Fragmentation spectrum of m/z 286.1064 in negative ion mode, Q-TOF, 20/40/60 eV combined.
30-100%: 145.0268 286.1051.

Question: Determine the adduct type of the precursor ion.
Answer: [M-H]-
Question: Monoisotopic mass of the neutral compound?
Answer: 287.1133
Question: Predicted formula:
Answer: C14H16F3NO2
Question: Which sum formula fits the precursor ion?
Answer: C14H15F3NO2-
Question: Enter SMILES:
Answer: O=C(NC1CCCCC1O)c1ccccc1C(F)(F)F
Question: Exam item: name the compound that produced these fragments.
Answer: N-(2-hydroxycyclohexyl)-2-(trifluoromethyl)benzamide
